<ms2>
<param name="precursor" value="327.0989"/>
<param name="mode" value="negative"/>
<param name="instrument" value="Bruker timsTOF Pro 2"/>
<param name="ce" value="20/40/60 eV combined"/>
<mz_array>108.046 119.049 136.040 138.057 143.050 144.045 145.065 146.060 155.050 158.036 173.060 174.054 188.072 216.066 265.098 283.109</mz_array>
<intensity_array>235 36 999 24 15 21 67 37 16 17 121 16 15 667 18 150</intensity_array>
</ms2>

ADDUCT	[M-H]-
CANDIDATE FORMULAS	C17H16N2O5 (+0.8 ppm), C15H21O6P (-4.3 ppm), C16H17N4O2P (-8.3 ppm); 69 CHNOPSFCl formulas within 10 ppm
FORMULA	C17H16N2O5
FRAGMENTS	283.109 C16H15N2O3-, 146.060 C9H8NO-, 145.065 C10H9O-, 136.040 C7H6NO2-, 108.046 C6H6NO-
GROUPS	carboxylic acid, amide, benzene ring
SMILES	O=C(NC(C(=O)O)c1ccc2c(c1)CCO2)c1cc(C2CC2)no1
